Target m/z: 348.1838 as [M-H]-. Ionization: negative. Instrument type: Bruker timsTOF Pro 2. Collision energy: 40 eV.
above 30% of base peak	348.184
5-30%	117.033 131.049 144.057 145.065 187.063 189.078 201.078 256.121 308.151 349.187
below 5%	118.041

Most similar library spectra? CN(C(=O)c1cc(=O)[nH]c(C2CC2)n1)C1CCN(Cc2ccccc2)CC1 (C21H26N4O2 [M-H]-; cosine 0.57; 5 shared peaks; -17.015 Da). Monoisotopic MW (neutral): 349.1903. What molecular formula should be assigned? C20H23N5O. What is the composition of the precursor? C20H22N5O-. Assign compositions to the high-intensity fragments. 308.151 C17H18N5O-, 256.121 C13H14N5O-, 201.078 C10H9N4O-, 189.078 C9H9N4O-, 187.063 C9H7N4O-, 118.041 C6H4N3-. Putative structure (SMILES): CC1CN(Cc2ccccc2)CCCN1C(=O)c1cncc2nc[nH]c12.
